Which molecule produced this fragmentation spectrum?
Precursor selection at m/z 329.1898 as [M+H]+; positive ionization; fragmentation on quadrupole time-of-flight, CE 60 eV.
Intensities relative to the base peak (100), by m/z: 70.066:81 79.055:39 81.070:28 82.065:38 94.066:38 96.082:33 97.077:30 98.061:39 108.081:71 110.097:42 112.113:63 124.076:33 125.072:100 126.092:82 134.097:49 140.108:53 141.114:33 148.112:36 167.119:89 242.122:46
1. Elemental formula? C16H28N2O3S
2. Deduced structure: CC(C)N1CCCC(N2CCC3(CCC3)S(=O)(=O)CC2)C1=O
